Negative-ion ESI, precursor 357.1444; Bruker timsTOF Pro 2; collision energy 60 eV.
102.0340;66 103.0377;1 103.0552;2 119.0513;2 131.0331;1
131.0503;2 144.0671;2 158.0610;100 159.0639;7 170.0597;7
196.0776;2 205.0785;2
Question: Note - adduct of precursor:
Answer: [M-H]-
Question: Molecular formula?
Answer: C19H22N2O5
Question: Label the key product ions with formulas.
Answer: 170.0597 C11H8NO-, 158.0610 C10H8NO-
Question: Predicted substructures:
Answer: carboxylic acid; amide; benzene ring; morpholine
Question: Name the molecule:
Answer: 2-{4-[3-(4-methyl-5-phenyl-1,3-oxazol-2-yl)propanoyl]morpholin-2-yl}acetic acid
Question: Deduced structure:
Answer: Cc1nc(CCC(=O)N2CCOC(CC(=O)O)C2)oc1-c1ccccc1
